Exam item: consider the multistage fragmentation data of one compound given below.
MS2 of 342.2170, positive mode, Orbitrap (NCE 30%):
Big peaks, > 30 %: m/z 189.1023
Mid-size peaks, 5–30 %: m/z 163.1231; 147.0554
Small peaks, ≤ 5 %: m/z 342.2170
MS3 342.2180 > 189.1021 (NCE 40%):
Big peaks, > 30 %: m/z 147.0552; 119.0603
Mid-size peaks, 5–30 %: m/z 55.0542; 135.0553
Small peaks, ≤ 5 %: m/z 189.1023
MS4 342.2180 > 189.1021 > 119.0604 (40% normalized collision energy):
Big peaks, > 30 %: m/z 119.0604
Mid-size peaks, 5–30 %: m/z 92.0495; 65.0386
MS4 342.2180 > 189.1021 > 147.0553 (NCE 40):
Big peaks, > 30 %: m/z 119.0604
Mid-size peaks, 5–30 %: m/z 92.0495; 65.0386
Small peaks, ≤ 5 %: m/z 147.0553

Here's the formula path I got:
C20H28N3O2+ -(C9H15NO)-> C11H13N2O+ -(C4H6O)-> C7H7N2+
C20H28N3O2+ -(C9H15NO)-> C11H13N2O+ -(C3H6)-> C8H7N2O+
Adduct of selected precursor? [M+H]+
Neutral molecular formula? C20H27N3O2
Identify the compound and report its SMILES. O=C(Nc1ccccc1N1CCCC1)NC1C2CCOC2C12CCC2
